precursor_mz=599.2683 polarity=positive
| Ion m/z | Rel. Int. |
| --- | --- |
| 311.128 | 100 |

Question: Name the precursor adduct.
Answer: [2M+Na]+
Question: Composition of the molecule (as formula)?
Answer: C15H17FN4O
Question: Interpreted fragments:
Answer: 311.128 C15H17FN4NaO+
Question: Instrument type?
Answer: Bruker timsTOF Pro 2
Question: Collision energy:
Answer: 20/40/60 eV combined
Question: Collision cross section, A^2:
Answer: 240.7
